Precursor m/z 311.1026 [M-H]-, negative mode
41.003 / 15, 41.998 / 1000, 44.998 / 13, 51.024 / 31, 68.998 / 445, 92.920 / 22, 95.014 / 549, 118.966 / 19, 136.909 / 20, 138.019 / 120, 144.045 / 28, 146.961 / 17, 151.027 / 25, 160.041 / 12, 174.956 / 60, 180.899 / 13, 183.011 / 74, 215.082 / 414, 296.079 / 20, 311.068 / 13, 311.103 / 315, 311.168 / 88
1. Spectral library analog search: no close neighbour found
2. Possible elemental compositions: C11H25N2O2PS2 (+1.2 ppm), C17H16N2O4 (-3.6 ppm), C8H18FN6O4P (-4.0 ppm), C15H15F3N2O2 (+4.2 ppm); 27 CHNOPSFCl formulas within 5 ppm
3. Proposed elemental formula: C17H16N2O4
4. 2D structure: COc1ccc2[nH]cc(CCNC(=O)c3cc(=O)cco3)c2c1
5. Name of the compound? Piromelatine
6. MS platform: Orbitrap ID-X
7. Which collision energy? NCE 20/30/60 merged
